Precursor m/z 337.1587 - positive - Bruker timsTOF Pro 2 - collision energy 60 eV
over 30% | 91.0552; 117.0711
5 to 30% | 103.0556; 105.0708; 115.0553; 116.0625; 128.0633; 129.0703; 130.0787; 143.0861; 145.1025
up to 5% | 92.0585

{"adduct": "[M+H]+", "neutral_mass": "336.1508", "formula": "C17H24N2O3S", "fragments": "128.0633 C10H8+; 117.0711 C9H9+; 115.0553 C9H7+; 105.0708 C8H9+; 91.0552 C7H7+", "smiles": "O=C(NCC1CCS(=O)(=O)C1)N1CCC(Cc2ccccc2)C1"}
